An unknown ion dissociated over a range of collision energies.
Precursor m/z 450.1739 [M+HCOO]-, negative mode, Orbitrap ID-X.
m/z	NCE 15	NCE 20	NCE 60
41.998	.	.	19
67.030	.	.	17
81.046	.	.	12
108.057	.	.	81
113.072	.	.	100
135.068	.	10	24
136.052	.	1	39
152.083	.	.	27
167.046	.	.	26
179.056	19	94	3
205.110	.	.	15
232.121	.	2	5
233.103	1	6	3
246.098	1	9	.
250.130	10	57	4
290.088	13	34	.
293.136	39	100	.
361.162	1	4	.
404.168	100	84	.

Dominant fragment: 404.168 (C17H22N7O5-) at low energy, 113.072 (C5H9N2O-) at high energy.
Formula	C17H23N7O5
Name	Taltirelin
Smiles	CN1C(=O)CC(C(=O)NC(Cc2cnc[nH]2)C(=O)N2CCCC2C(N)=O)NC1=O
